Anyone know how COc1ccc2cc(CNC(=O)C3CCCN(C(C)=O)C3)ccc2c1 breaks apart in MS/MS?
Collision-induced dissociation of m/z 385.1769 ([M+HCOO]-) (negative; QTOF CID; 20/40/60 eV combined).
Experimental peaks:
strong (>30%): 297.161 339.172
medium (5-30%): 170.061
weak (<5%): 213.079 228.102 281.128 282.136
Collision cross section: 200.9
